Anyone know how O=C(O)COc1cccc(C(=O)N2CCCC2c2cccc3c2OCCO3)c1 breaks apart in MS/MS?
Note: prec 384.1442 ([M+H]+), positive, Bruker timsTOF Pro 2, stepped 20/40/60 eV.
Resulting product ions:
faint, below 5%: 77.0397 [C6H5+] / 93.0343 [C6H5O+] / 105.0340 [C7H5O+] / 117.0709 [C9H9+] / 149.0605 [C9H9O2+] / 174.0685 [C11H10O2+]. moderate, 5-30%: 109.0293 [C6H5O2+] / 151.0398 [C8H7O3+] / 189.0921 [C12H13O2+] / 248.0924 [C13H14NO4+]. intense, above 30% of base peak: 179.0351 [C9H7O4+] / 384.1453 [C21H22NO6+].
CCS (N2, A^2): 182.5
